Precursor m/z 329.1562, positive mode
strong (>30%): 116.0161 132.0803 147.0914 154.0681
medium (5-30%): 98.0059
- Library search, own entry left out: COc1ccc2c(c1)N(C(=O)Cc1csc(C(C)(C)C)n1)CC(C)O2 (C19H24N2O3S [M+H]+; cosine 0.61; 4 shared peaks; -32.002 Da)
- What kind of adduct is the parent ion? [M]+
- Formula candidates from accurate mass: C10H25ClFN7S (+0.8 ppm), C18H23N3OS (+1.7 ppm), C17H25ClFNO2 (+2.9 ppm), C9H24ClN7O4 (-3.3 ppm), C16H25FNO3P (+3.5 ppm); 18 CHNOPSFCl formulas within 5 ppm
- MolecularFormula: C18H23N3OS
- Assign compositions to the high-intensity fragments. 154.0681 C8H12NS+, 147.0914 C9H11N2+, 132.0803 C9H10N+, 98.0059 C4H4NS+
- Predicted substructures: lactam; aniline nitrogen; benzene ring; thiazole
- Which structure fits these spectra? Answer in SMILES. CC(C)(C)c1nc(CNc2ccc3c(c2)CCCC(=O)N3)cs1
- Which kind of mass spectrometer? Orbitrap ID-X
- Energy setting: 45% (normalized)
